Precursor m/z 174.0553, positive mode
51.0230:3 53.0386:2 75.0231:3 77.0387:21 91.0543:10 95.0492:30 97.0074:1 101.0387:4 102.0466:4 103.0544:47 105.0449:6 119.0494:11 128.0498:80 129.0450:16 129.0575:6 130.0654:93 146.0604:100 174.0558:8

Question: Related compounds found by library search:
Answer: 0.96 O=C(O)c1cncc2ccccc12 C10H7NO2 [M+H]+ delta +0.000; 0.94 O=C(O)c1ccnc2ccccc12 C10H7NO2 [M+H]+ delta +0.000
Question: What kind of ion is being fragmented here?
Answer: [M+H]+
Question: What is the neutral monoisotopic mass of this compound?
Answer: 173.0477
Question: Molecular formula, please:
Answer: C10H7NO2
Question: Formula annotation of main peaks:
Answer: 146.0604 C9H8NO+; 130.0654 C9H8N+; 129.0575 C9H7N+; 128.0498 C9H6N+; 77.0387 C6H5+
Question: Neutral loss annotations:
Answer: CO (carbon monoxide) to 146.0604; CO2 (carbon dioxide) to 130.0654; CH2O2 (formic acid (or H2O + CO)) to 128.0498
Question: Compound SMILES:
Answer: c1ccc2ncc(C(=O)O)cc2c1
Question: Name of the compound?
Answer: Quinoline-3-carboxylic acid
Question: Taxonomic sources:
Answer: Portulaca oleracea
Question: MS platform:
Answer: Orbitrap ID-X
Question: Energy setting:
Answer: 60% (normalized)
